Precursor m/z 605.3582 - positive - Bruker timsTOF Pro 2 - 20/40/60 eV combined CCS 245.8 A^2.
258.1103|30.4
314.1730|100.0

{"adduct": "[2M+Na]+", "formula": "C17H25NO3", "fragments": "314.1730 C17H25NNaO3+; 258.1103 C13H17NNaO3+", "smiles": "CC(C)(C)Oc1ccccc1CNC(=O)C1CCCOC1"}
